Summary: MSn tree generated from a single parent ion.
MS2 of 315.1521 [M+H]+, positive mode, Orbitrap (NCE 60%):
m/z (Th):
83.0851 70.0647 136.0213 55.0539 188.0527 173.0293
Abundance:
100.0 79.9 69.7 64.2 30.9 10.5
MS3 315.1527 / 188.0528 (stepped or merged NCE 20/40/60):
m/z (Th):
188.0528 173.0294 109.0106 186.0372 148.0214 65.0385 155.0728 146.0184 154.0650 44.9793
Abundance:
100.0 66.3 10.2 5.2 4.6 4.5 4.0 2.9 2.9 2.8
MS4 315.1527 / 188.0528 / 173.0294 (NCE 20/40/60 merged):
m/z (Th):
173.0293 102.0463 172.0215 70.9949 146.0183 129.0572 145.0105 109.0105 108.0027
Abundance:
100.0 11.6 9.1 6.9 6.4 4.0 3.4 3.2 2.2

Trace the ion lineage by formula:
C18H23N2OS+, minus C7H13NO gives C11H10NS+, minus CH3 gives C10H7NS+
FORMULA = C18H22N2OS
SMILES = C1(C(=O)N2CCCC2c2nc3ccccc3s2)CCCCC1
